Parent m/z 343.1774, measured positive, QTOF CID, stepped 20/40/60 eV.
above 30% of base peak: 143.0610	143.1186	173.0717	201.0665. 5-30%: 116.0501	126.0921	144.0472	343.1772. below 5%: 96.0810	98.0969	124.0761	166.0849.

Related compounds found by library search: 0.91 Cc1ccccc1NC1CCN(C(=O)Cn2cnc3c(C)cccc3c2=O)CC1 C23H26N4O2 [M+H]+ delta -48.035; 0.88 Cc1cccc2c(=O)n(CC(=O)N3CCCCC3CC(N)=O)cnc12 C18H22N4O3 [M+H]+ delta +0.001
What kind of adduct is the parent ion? [M+H]+
Molecular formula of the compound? C18H22N4O3
Fragment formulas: 201.0665 C11H9N2O2+; 173.0717 C10H9N2O+; 143.0610 C9H7N2+
SMILES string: Cc1cccc2c(=O)n(CC(=O)N3CC(C(N)=O)CCC3C)cnc12
